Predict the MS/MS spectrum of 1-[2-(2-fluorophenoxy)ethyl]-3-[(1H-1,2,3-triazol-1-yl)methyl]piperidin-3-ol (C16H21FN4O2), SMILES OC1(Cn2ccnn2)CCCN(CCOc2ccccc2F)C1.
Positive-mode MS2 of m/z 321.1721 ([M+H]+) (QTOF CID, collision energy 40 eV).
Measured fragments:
dominant (30-100%): 95.074 108.082 110.097 122.097 123.105 182.099 234.129 236.145
